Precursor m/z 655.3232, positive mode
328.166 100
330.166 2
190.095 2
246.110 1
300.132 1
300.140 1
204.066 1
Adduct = [2M+H]+
Formula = C18H21N3O3
Smiles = Cc1nccn1CC(=O)N1CCCC1c1cccc2c1OCCO2
Instrument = Bruker timsTOF Pro 2
Collision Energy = stepped 20/40/60 eV
Ccs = 266.6
